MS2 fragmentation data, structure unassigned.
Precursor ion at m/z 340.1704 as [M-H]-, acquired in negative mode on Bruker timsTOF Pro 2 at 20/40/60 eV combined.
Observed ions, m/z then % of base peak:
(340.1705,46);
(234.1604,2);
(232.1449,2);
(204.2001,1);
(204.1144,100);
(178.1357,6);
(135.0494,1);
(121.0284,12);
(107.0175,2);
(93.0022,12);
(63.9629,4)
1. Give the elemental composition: C16H27N3O3S
2. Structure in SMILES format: CC(C)S(=O)(=O)C(C)C(=O)Nc1cc(CC2CCCCC2)n[nH]1
